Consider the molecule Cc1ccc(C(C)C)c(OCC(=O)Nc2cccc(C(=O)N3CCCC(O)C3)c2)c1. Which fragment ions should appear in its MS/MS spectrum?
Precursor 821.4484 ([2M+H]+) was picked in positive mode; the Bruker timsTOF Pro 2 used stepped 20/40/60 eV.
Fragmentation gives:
S (> 30 %) | 411.2294 [C24H31N2O4+]
M (5–30 %) | 161.0969 [C11H13O+] 310.1449 [C19H20NO3+] 393.2191 [C24H29N2O3+]
W (≤ 5 %) | 189.0917 [C12H13O2+] 821.4504
CCS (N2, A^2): 283.2
